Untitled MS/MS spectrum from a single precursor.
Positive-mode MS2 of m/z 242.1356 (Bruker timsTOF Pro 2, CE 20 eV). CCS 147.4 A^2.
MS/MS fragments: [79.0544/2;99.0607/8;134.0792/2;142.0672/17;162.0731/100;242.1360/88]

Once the [M+H-NH3]+ adduct is accounted for, M = 242.1356 + 16.0193 = 258.1549 Da.
Taking C13H20F2N2O from the 7 candidates at 10 ppm (+1.9 ppm error, RDBE 4).
With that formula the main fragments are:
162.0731 C7H10F2NO+, loss of C6H8
142.0672 C7H9FNO+, loss of C6H9F
99.0607 C6H8F+, loss of C7H10FNO
Observed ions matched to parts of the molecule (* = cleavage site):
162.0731 *C(=O)N1CCCC(F)(F)CC1
Taken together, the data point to rac-(1R,2R,4S,5S)-4-(4,4-difluoroazepane-1-carbonyl)bicyclo[3.1.0]hexan-2-amine (C13H20F2N2O; NC1CC(C(=O)N2CCCC(F)(F)CC2)C2CC12).
